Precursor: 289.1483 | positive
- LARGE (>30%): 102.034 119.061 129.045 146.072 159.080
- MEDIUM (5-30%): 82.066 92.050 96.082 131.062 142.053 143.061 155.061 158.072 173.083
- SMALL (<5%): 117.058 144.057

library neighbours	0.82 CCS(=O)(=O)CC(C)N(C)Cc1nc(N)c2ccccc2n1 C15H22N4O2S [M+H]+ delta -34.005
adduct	[M+H]+
formula	C15H20N4S
fragments	159.080 C9H9N3+, 146.072 C8H8N3+, 129.045 C8H5N2+
name	2-({2-[(methylsulfanyl)methyl]pyrrolidin-1-yl}methyl)quinazolin-4-amine
smiles	CSCC1CCCN1Cc1nc(N)c2ccccc2n1
instrument	Bruker timsTOF Pro 2
collision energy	60 eV
ccs	165.5
